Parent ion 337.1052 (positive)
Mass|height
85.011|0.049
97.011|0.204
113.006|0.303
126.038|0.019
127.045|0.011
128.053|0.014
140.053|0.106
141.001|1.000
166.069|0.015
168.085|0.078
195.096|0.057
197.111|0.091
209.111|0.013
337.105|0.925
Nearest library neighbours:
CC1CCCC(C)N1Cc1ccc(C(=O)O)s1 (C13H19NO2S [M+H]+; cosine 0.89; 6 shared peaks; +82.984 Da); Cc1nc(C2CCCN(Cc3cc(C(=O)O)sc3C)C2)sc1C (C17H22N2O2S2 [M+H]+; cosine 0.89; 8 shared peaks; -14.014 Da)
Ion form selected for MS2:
[M+H]+
Uncharged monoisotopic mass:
336.0966
Best-fit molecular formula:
C16H20N2O2S2
Interpreted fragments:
141.001 C6H5O2S+; 113.006 C5H5OS+; 97.011 C5H5S+
Predicted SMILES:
Cc1nc(C2CCCN(Cc3ccc(C(=O)O)s3)C2)sc1C
Annotated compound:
5-{[3-(4,5-dimethyl-1,3-thiazol-2-yl)piperidin-1-yl]methyl}thiophene-2-carboxylic acid
Instrument:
Bruker timsTOF Pro 2
Which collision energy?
20/40/60 eV combined
CCS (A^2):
177.2
